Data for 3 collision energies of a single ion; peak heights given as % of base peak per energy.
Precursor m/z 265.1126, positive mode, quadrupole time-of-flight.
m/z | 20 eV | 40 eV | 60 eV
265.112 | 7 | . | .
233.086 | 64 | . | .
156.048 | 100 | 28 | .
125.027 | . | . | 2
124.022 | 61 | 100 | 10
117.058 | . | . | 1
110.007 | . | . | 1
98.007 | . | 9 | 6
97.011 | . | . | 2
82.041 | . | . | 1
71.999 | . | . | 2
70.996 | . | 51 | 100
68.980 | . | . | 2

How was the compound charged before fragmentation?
[M+H]+
Which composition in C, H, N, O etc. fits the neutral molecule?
C12H16N4OS
Annotation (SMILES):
COC(C)c1nc(Cn2cc(C3CC3)nn2)cs1
